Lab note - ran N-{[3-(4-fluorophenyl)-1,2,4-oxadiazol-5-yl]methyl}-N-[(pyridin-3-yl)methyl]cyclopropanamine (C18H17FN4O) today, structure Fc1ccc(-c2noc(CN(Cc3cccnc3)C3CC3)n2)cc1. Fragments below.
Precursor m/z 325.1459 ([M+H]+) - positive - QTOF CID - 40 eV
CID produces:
	92.050 | 100 C6H6N+
	94.066 | 6
	117.058 | 3
	120.082 | 2
	130.066 | 2
	132.082 | 4
	149.052 | 5 C8H6FN2+
	161.108 | 30
CCS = 173.2
